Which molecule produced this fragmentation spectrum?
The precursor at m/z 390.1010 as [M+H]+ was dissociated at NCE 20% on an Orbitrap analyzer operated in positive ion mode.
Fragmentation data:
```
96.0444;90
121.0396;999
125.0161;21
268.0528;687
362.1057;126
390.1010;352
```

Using [M+H]+, the arithmetic 390.1010 - 1.0073 gives 389.0937 Da for M.
Elemental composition C22H16ClN3O2 (+1.6 ppm, RDBE 16), picked from 75 formulas within 5 ppm.
Top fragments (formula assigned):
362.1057 C21H17ClN3O+, loss of carbon monoxide (CO)
268.0528 C16H11ClNO+, loss of C6H6N2O
121.0396 C6H5N2O+, loss of C16H12ClNO
Fragment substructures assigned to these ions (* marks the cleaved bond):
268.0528 *C(=O)c1cn(Cc2ccc(Cl)cc2)c2ccccc12
121.0396 *C(=O)Nc1ccncc1
Class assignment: Organoheterocyclic compounds > Indoles and derivatives > N-alkylindoles
Identified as Indibulin (C22H16ClN3O2); SMILES: c1cc(Cl)ccc1Cn1cc(C(=O)C(=O)Nc2ccncc2)c2ccccc21
